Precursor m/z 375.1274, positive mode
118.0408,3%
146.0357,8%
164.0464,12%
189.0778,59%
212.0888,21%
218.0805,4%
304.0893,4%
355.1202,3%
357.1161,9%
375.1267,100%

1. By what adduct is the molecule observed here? [M+H]+
2. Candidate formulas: C10H20F6N4O2S (-2.7 ppm), C18H16F2N4O3 (+2.9 ppm), C14H27ClO7S (+9.4 ppm); 121 CHNOPSFCl formulas within 10 ppm
3. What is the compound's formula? C18H16F2N4O3
4. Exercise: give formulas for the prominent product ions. 357.1161 C18H15F2N4O2+; 355.1202 C18H16FN4O3+; 218.0805 C12H12NO3+; 212.0888 C11H12F2NO+
5. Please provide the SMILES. O=C(c1ccc2nc[nH]c2n1)N1CCOC(c2ccc(OC(F)F)cc2)C1
6. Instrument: Bruker timsTOF Pro 2
7. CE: 20 eV
8. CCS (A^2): 185.7
